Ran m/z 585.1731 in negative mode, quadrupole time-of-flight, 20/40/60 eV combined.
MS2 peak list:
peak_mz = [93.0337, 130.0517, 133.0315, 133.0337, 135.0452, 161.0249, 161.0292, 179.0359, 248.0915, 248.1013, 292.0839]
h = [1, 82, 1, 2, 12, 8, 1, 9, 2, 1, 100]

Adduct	[2M-H]-
Neutral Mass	293.0899
Formula	C14H15NO6
Precursor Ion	C28H29N2O12-
Smiles	O=C(O)C1COCCN1C(=O)Cc1ccc2c(c1)OCO2
Name	4-[2-(1,3-dioxaindan-5-yl)acetyl]morpholine-3-carboxylic acid
